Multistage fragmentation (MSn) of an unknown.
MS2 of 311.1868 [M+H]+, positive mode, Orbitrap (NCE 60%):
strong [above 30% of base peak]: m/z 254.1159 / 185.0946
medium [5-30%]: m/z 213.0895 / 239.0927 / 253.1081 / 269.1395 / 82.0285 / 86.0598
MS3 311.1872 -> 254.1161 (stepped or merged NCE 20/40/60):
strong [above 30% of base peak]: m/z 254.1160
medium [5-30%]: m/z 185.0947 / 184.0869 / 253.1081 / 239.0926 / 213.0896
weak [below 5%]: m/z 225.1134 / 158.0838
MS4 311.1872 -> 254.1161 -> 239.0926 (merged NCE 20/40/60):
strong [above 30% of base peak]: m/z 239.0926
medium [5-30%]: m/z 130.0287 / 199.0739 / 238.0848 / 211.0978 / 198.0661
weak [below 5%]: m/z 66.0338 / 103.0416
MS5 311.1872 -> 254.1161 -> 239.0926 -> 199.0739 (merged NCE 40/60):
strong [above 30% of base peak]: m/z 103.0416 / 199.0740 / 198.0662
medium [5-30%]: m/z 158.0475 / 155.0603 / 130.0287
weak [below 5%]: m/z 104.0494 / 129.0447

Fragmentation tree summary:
C18H23N4O+ -(C4H9)-> C14H14N4O+ -(CH3)-> C13H11N4O+ -(C2H2N)-> C11H9N3O+
{"formula": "C18H22N4O", "smiles": "COc1ccccc1-c1c(C)nn2c(NC(C)C)cc(C)nc12"}
